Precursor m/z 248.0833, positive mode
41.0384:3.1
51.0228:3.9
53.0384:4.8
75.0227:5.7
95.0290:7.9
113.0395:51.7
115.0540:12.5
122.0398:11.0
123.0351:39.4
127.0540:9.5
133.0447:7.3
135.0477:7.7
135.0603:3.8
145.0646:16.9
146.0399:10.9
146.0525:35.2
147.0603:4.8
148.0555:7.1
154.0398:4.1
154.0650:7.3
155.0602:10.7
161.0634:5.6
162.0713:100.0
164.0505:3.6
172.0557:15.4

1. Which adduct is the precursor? [M+H]+
2. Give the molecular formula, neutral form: C12H10FN3O2
3. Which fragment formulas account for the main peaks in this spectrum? 154.0398 C9H4N3+; 95.0290 C6H4F+; 75.0227 C6H3+
4. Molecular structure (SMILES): O=C(O)c1nnn(-c2cccc(F)c2)c1C1CC1
5. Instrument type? Orbitrap ID-X
6. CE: NCE 60
